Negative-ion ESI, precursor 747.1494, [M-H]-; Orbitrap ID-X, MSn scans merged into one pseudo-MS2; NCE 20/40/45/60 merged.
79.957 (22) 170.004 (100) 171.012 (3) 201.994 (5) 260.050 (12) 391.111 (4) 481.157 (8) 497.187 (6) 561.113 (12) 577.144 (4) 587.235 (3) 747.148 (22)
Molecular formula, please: C37H36N2O9S3. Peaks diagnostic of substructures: 79.957 = SO3 radical anion. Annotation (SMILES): CCN(Cc1cccc(S(=O)(=O)[O-])c1)c1ccc(C(=C2C=CC(=[N+](CC)Cc3cccc(S(=O)(=O)O)c3)C=C2)c2ccccc2S(=O)(=O)O)cc1. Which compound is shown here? Brillant blue.
